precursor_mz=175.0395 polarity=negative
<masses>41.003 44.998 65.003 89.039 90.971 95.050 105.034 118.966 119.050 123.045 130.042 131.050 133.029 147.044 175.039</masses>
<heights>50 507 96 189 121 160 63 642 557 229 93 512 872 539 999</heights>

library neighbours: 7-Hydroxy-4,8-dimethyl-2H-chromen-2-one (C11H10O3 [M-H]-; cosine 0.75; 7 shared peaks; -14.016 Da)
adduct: [M-H]-
neutral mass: 176.0473
candidate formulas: C5H9ClN4O (+1.6 ppm), C8H10F2S (-2.0 ppm), C10H8O3 (-3.2 ppm); 4 CHNOPSFCl formulas within 5 ppm
formula: C10H8O3
fragments: 147.044 C9H7O2-, 133.029 C8H5O2-, 119.050 C8H7O-
class: Coumarins and derivatives / Hydroxycoumarins
np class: Shikimates and Phenylpropanoids > Coumarins > Simple coumarins
groups: phenol; benzene ring
name: 4-methylumbelliferone
smiles: Cc1cc(=O)oc2cc(O)ccc12
reported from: Ferula fukanensis
instrument: Orbitrap ID-X
collision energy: NCE 45
